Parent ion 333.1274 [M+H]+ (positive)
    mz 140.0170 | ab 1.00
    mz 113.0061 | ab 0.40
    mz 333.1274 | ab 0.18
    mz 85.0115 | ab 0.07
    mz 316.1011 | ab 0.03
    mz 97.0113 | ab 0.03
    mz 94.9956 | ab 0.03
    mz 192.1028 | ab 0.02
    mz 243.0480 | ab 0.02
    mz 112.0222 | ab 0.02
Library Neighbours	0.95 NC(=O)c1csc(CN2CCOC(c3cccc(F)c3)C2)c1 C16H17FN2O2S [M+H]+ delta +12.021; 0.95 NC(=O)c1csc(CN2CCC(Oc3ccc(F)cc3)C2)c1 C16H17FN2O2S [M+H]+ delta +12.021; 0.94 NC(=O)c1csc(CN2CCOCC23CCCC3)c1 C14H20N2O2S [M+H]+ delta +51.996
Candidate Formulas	C17H20N2O3S (+2.0 ppm), C16H22ClFO4 (+3.2 ppm), C15H17FN6S (-5.5 ppm), C11H20ClF3N4O2 (-7.7 ppm); 73 CHNOPSFCl formulas within 10 ppm
Formula	C17H20N2O3S
Smiles	COc1cccc(C2CN(Cc3cc(C(N)=O)cs3)CCO2)c1
Instrument	Bruker timsTOF Pro 2
Collision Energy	20/40/60 eV combined
Ccs	186.3
